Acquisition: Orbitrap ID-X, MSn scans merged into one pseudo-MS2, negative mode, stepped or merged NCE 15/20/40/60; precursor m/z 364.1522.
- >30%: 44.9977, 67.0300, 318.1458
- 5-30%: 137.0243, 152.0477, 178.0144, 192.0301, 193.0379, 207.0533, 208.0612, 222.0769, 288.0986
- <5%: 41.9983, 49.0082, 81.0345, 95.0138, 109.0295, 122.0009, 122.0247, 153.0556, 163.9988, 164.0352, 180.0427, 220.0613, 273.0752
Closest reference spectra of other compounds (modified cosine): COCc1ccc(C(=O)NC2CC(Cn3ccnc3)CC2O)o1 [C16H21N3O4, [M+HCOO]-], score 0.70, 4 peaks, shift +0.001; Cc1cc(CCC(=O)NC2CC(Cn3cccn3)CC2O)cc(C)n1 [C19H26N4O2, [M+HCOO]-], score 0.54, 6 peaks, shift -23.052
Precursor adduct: [M+HCOO]-
Give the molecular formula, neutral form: C16H21N3O4
Top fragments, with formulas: 318.1458 C16H20N3O4-; 222.0769 C11H12NO4-; 208.0612 C10H10NO4-; 207.0533 C10H9NO4-; 193.0379 C9H7NO4-; 192.0301 C9H6NO4-; 152.0477 C8H8O3-; 67.0300 C3H3N2-
Characteristic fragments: 41.9983 = cyanate
Groups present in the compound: amide, methoxy, benzene ring, imidazole
Propose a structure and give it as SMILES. COc1cc(C(=O)NCCCn2ccnc2)cc(OC)c1OC
